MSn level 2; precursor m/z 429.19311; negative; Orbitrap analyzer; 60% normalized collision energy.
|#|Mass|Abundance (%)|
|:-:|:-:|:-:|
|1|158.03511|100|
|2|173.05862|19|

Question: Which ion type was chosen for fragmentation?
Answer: [M-H]-
Question: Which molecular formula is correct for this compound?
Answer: C25H26N4O3
Question: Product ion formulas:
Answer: 173.05862 C9H7N3O-
Question: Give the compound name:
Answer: N-(4-{5-[1-(1-PHENYLCYCLOPROPANECARBONYL)PIPERIDIN-4-YL]-1,2,4-OXADIAZOL-3-YL}PHENYL)ACETAMIDE
Question: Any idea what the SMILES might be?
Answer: CC(=O)Nc1ccc(-c2noc(C3CCN(C(=O)C4(c5ccccc5)CC4)CC3)n2)cc1
